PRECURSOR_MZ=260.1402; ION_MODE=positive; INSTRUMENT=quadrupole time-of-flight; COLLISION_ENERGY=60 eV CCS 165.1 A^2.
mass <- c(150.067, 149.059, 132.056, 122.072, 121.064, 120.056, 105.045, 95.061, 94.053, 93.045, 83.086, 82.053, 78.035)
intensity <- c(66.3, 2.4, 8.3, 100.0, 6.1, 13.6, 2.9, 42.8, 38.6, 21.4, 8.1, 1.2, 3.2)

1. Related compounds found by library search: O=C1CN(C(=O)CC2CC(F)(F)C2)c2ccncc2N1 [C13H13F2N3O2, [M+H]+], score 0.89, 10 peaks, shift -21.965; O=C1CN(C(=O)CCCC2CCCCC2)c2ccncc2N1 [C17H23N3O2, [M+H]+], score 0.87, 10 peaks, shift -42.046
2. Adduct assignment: [M+H]+
3. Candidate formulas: C6H19ClFN7O (+2.2 ppm), C14H17N3O2 (+3.3 ppm), C11H21ClF3N (+5.6 ppm), C9H18ClN7 (+6.6 ppm); 13 CHNOPSFCl formulas within 10 ppm
4. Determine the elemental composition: C14H17N3O2
5. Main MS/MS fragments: 150.067 C7H8N3O+, 122.072 C6H8N3+, 95.061 C5H7N2+
6. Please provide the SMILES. O=C1CN(C(=O)C2CCCCC2)c2ccncc2N1
